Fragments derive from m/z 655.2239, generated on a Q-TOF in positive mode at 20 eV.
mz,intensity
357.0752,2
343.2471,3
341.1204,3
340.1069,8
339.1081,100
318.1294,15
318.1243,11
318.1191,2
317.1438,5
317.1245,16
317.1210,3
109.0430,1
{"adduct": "[2M+Na]+", "neutral_mass": "316.1172", "formula": "C15H16N4O4"}
